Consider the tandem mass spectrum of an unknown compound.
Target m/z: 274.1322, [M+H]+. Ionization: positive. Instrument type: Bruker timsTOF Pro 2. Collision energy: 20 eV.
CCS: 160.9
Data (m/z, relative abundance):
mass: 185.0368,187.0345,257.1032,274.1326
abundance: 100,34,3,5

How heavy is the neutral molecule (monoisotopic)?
273.1244
What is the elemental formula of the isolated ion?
C12H21ClN3O2+
Which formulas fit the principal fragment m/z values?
185.0368 C9H10ClO2+
Formula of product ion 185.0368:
C9H10ClO2+
Q: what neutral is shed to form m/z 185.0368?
C3H11N3
Determine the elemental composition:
C12H20ClN3O2
Q: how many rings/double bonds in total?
4
Identify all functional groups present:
methoxy, primary amine, secondary amine, benzene ring, aryl chloride
Predicted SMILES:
NCC(CN)NCc1ccc(OC)c(OC)c1Cl
Compound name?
[(2-chloro-3,4-dimethoxyphenyl)methyl](1,3-diaminopropan-2-yl)amine
